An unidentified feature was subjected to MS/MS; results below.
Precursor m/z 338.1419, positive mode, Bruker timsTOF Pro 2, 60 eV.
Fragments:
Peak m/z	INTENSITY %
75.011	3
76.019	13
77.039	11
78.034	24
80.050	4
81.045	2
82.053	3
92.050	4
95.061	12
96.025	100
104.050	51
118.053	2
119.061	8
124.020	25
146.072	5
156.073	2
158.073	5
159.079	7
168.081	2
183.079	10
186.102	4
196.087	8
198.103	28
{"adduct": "[M+H]+", "precursor_ion": "C18H17FN5O+", "formula": "C18H16FN5O", "rdbe": "13", "smiles": "O=C(c1cncc(F)c1)N1CCCC1c1nc(-c2ccccc2)n[nH]1"}
